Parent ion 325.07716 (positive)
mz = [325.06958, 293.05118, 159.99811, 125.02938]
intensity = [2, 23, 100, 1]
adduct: [M+H]+
formula: C15H17ClN2O2S
smiles: s1c(Cl)ccc1C(CNC(=O)Nc1ccccc1C)OC
instrument: Orbitrap ID-X
collision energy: NCE 20%
